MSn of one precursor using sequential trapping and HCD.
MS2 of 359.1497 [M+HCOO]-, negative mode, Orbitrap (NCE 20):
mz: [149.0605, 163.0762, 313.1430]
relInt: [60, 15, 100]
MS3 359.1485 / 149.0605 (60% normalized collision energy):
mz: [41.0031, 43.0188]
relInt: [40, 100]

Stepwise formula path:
C20H23O6-, minus C11H14O4 gives C9H9O2-
{"formula": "C19H22O4", "np_class": "Shikimates and Phenylpropanoids > Diarylheptanoids", "name": "Platyphyllonol", "smiles": "O=C(CCc1ccc(O)cc1)CC(O)CCc1ccc(O)cc1", "main_genus": "Alnus"}
